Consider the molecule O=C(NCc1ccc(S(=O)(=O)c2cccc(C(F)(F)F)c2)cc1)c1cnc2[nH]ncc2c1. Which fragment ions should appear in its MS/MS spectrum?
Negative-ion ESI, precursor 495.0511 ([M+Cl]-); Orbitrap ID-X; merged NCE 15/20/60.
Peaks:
117.0329 5 C6H3N3-
118.0406 46 C6H4N3-
208.9883 10
285.0192 6
459.0723 100 C21H14F3N4O3S-
495.0494 17
